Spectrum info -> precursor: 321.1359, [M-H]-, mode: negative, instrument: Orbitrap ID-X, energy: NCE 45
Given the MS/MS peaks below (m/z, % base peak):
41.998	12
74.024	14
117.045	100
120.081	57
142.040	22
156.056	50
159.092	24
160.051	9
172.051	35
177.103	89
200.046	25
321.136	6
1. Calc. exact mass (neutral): 322.1430
2. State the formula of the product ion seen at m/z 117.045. C7H5N2-
3. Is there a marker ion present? 41.998 = cyanate
4. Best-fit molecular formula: C18H18N4O2
5. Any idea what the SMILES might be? c1ccc(C)c(NC(=O)CNC(=O)c2ccc3[nH]ncc3c2)c1C
